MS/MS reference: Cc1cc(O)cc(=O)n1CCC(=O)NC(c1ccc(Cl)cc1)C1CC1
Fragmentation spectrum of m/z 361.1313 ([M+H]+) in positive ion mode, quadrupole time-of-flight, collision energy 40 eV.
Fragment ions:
125.0159 | 21% = C7H6Cl+
126.0557 | 74% = C6H8NO2+
128.0621 | 8% = C10H8+
129.0707 | 52% = C10H9+
130.0785 | 100% = C10H10+
165.0473 | 74% = C10H10Cl+
180.0660 | 11% = C9H10NO3+
Collision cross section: 186.8
